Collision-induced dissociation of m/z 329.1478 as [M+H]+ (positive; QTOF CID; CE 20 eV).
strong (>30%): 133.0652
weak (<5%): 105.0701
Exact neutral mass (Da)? 328.1399
Q: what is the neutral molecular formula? C16H19F3N2O2
Assigned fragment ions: 133.0652 C9H9O+; 105.0701 C8H9+
Suggested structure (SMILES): C(=O)(c1c(C)cccc1C)N(C)C1CCN(CC(F)(F)F)C1=O
